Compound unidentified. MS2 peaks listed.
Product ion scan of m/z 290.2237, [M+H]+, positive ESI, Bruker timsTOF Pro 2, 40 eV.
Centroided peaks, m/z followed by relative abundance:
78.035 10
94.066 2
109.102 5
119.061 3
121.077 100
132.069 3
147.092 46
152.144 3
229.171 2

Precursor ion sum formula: C17H28N3O+. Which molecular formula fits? C17H27N3O. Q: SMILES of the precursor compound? OC(CN1CCN(c2ccccn2)CC1)C1CCCCC1.
